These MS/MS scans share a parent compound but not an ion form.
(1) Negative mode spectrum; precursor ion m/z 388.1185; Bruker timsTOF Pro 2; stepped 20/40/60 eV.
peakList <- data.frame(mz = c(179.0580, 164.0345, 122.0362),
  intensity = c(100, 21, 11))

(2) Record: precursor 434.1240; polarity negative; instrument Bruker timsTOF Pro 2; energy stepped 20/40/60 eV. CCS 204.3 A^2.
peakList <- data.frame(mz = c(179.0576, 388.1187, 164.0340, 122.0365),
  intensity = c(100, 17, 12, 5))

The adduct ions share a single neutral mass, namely 389.1258 from 388.1185 as [M-H]-; 389.1258 from 434.1240 as [M+HCOO]-.
Q: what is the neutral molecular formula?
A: C18H20ClN5O3
Q: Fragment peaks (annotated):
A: from the [M+HCOO]- precursor, 388.1187 C18H19ClN5O3-, 179.0576 C7H7N4O2-
Q: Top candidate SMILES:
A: Clc1cccc(CNC(=O)CCCn2cnc3c2c(=O)n(C)c(=O)n3C)c1
Q: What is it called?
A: N-[(3-chlorophenyl)methyl]-4-(1,3-dimethyl-2,6-dioxo-2,3,6,7-tetrahydro-1H-purin-7-yl)butanamide
